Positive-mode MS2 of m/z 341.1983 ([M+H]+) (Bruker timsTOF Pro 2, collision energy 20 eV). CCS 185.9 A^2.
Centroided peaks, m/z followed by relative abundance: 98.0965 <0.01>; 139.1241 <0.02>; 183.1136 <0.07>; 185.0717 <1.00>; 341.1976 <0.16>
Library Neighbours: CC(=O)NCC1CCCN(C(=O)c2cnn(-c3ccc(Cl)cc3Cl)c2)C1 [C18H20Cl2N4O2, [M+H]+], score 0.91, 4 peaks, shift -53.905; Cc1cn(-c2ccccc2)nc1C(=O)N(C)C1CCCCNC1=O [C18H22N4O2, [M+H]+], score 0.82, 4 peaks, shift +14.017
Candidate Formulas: C16H33FO2S2 (+1.2 ppm), C17H29N2O3P (-1.6 ppm), C19H24N4O2 (+3.2 ppm), C11H28N6O4S (+5.1 ppm); 35 CHNOPSFCl formulas within 10 ppm
Formula: C19H24N4O2
Fragments: 185.0717 C11H9N2O+, 183.1136 C9H15N2O2+
Smiles: CC(=O)NCC1CCN(C(=O)c2cn(-c3ccccc3)nc2C)CC1
